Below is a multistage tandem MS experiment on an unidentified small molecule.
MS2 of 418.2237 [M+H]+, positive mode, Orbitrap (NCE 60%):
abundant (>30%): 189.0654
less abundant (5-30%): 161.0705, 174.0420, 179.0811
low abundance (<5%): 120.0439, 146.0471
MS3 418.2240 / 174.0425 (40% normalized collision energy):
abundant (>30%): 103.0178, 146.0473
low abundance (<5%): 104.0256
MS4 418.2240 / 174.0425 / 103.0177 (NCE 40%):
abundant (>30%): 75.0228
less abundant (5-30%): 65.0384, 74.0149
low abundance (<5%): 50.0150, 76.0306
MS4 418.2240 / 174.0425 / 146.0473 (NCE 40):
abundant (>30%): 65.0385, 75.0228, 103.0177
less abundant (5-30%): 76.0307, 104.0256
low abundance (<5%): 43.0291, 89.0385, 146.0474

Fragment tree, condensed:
C24H28N5O2+, minus C15H22N3 gives C9H6N2O2+, minus CO gives C8H6N2O+
Provide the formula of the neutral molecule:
C24H27N5O2
Predicted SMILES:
COc1c2ccc(C(=O)N3CC(n4c(C(C)(C)C)nc5ccccc54)C3)cc2nn1C
